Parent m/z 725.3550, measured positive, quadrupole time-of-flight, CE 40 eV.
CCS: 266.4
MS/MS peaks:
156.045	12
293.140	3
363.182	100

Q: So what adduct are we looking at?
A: [2M+H]+
Q: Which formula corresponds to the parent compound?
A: C21H22N4O2
Q: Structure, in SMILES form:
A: CC(C)c1nnc(C23CCC2CCN3C(=O)c2cncc3ccccc23)o1
